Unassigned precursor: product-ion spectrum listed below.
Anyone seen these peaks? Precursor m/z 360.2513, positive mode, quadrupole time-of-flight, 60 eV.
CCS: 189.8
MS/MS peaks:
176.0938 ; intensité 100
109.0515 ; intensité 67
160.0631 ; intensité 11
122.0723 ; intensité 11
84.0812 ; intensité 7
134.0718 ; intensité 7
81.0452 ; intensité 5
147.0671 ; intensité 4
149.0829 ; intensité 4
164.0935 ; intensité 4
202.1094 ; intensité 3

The [M+H]+ assignment implies a neutral mass of 360.2513 - 1.0073 = 359.2440 Da.
Candidates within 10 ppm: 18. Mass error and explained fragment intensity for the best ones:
C15H30FN7O2 -1.3 ppm, 95%
C18H29N7O +1.9 ppm, 100%
C16H34N5O2P -2.8 ppm, 45%
C22H33NO3 -5.6 ppm, 45%
C19H34FNO4 -8.8 ppm, 88%
The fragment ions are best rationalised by C18H29N7O (delta +1.9 ppm, RDBE 8).
How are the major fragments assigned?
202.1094 C10H12N5+, loss of C8H18N2O
176.0938 C8H10N5+, loss of C10H20N2O
164.0935 C7H10N5+, loss of C11H20N2O
160.0631 C7H6N5+, loss of C11H24N2O
149.0829 C7H9N4+, loss of C11H21N3O
147.0671 C7H7N4+, loss of C11H23N3O
84.0812 C5H10N+, loss of C13H20N6O; tetrahydropyridinium (piperidine type)
81.0452 C4H5N2+, loss of C14H25N5O
The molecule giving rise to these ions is Cc1nc2ncnn2c(N2CCC(N(C)CC(=O)NC(C)C)CC2)c1C (C18H29N7O).
